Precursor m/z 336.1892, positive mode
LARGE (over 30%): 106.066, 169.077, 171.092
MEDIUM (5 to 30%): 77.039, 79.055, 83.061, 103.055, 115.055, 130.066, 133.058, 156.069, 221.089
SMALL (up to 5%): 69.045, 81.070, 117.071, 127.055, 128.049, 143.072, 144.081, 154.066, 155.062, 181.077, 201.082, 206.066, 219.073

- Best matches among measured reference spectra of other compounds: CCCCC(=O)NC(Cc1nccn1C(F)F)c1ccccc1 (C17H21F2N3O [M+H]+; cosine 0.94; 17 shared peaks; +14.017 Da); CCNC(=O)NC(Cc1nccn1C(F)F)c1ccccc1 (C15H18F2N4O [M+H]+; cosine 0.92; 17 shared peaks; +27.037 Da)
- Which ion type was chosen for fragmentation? [M+H]+
- Neutral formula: C18H23F2N3O
- Identify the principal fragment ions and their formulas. 221.089 C12H11F2N2+, 133.058 C5H7F2N2+, 130.066 C9H8N+, 103.055 C8H7+, 83.061 C4H7N2+, 81.070 C6H9+, 79.055 C6H7+, 77.039 C6H5+
- Calculate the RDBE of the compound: 8
- Best-matching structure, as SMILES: C(F)(F)n1ccnc1CC(NC(=O)CCC(C)C)c1ccccc1
- Instrument: Bruker timsTOF Pro 2
- Collision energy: 60 eV
- Collision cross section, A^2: 183.2
